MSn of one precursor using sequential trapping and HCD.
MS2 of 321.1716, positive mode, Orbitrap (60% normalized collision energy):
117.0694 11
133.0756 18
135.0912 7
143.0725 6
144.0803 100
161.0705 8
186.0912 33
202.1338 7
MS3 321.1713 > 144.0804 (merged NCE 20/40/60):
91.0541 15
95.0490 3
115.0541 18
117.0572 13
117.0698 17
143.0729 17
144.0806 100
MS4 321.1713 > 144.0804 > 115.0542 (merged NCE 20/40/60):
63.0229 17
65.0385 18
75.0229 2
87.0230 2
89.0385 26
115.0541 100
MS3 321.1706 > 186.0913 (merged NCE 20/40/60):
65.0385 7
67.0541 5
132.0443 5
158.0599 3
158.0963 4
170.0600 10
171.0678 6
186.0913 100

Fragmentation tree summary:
C19H21N4O+ -(C9H11N3O)-> C10H10N+ -(CH3N)-> C9H7+
So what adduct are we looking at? [M+H]+. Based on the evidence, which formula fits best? C19H20N4O. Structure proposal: O=C(NCCc1c[nH]c2ccccc12)c1ncnc2c1CCCC2.
